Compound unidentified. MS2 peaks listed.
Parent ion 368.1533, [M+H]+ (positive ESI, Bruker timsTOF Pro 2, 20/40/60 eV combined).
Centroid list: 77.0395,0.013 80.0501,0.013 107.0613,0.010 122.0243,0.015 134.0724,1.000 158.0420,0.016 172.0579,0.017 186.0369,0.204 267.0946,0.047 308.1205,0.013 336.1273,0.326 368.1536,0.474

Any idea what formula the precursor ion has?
C16H20F2N5O3+
Annotated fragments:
336.1273 C15H16F2N5O2+, 186.0369 C8H6F2NO2+
Any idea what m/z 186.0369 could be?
C8H6F2NO2+
Write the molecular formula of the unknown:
C16H19F2N5O3
Rings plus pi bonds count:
9
Please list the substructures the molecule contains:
amide; methoxy; pyridine
Structure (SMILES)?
C1(NC(=O)c2ccc(OCC(F)F)nc2)CCc2nc(COC)nn2C1
